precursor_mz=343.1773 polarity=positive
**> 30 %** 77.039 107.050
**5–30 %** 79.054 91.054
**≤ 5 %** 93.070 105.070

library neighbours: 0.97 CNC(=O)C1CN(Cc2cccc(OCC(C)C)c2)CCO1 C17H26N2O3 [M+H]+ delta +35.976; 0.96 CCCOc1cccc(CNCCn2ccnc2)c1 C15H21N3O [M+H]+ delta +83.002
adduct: [M+H]+
neutral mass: 342.1692
candidate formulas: C11H28ClN6O2P (+0.1 ppm), C18H22N4O3 (+2.4 ppm), C14H27FO8 (+3.0 ppm), C10H27ClN8OS (-4.9 ppm); 46 CHNOPSFCl formulas within 10 ppm
formula: C18H22N4O3
fragments: 107.050 C7H7O+; 93.070 C7H9+; 91.054 C7H7+; 79.054 C6H7+; 77.039 C6H5+
smiles: CC(C)COc1cccc(Cn2cnc3c2c(=O)n(C)c(=O)n3C)c1
instrument: Bruker timsTOF Pro 2
collision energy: 60 eV
ccs: 190.9
